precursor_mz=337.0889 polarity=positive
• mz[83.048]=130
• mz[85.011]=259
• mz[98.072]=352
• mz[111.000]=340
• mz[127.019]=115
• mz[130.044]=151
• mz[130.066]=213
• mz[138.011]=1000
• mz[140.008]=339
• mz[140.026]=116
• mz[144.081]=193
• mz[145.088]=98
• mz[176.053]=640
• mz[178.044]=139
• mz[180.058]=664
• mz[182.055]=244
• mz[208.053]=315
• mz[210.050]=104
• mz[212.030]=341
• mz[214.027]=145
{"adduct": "[M+H]+", "candidate_formulas": "C8H8F4N10O (-0.7 ppm), C15H17ClN4OS (+1.4 ppm), C23H12O3 (+8.9 ppm); 102 CHNOPSFCl formulas within 10 ppm", "formula": "C15H17ClN4OS", "precursor_ion": "C15H18ClN4OS+", "groups": "lactam, thioether, benzene ring, aryl chloride", "name": "1-(2-chlorophenyl)-3-[(5-ethyl-4H-1,2,4-triazol-3-yl)sulfanyl]piperidin-2-one", "smiles": "CCc1nnc(SC2CCCN(c3ccccc3Cl)C2=O)[nH]1", "instrument": "Bruker timsTOF Pro 2", "collision_energy": "60 eV", "ccs": "174.7"}
